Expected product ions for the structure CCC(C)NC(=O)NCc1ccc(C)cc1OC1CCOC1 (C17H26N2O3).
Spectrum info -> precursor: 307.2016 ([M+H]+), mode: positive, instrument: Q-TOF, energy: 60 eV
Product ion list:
HIGH, > 30 %	77.0387 [C6H5+],91.0543 [C7H7+],105.0705 [C8H9+],108.0569 [C7H8O+],115.0542 [C9H7+],119.0856 [C9H11+],121.0652 [C8H9O+],123.0804 [C8H11O+],128.0626 [C10H8+],129.0702 [C10H9+],130.0772 [C10H10+],135.0808 [C9H11O+],158.0725 [C11H10O+]
MID, 5–30 %	69.0334 [C4H5O+],79.0547 [C6H7+],107.0497 [C7H7O+],117.0701 [C9H9+],127.0549 [C10H7+],145.1008 [C11H13+],157.0648 [C11H9O+]
Ion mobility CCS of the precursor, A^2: 171.8
